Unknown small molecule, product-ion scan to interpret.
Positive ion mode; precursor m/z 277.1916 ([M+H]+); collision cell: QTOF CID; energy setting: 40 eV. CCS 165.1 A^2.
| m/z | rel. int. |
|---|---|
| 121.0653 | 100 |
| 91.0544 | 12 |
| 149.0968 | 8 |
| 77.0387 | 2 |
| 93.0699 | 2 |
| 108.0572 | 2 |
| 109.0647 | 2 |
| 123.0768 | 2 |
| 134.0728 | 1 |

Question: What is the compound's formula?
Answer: C16H24N2O2
Question: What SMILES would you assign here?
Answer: COc1cccc(CC(C)NC(=O)NC2CC(C)C2)c1
